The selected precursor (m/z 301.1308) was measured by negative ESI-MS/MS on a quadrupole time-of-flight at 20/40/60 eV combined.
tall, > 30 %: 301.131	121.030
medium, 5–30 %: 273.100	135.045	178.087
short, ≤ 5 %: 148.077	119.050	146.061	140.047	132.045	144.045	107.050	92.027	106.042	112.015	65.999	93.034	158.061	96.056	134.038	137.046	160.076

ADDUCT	[M-H]-
FORMULA	C15H18N4O3
SMILES	CCn1nncc1C(=O)N1CCOC(c2cccc(O)c2)C1
